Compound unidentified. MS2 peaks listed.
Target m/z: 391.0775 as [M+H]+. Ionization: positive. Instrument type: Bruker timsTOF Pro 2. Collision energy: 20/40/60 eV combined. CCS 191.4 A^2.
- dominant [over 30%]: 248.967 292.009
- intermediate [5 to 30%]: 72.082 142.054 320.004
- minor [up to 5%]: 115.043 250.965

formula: C17H19BrN4O2
groups: amide; benzene ring; pyrrolidine; pyrazole; aryl bromide
smiles: CC(NC(=O)c1ccn(-c2cccc(Br)c2)n1)C(=O)N1CCCC1
